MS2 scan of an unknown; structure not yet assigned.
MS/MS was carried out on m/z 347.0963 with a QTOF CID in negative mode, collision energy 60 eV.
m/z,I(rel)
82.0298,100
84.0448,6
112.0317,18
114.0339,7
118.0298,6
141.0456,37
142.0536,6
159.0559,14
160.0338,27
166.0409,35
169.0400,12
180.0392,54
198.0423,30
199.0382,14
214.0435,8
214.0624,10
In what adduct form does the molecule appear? [M-H]-
Assigned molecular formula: C16H14F2N4O3
Connectivity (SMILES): N(Cc1cc(C)on1)C(=O)c1c[nH]nc1-c1cccc(OC(F)F)c1
